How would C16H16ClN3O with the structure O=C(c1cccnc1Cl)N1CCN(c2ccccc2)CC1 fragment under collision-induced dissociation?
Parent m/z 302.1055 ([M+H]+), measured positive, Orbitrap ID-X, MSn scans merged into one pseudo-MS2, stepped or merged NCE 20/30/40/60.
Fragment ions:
big peaks:
139.990 [C6H3ClNO+] 76.018 [C5H2N+] 302.106 [C16H17ClN3O+] 111.995 [C5H3ClN+]
mid-size peaks:
259.063 [C14H12ClN2O+] 209.048 [C10H10ClN2O+] 130.005 84.984 94.029 [C5H4NO+]
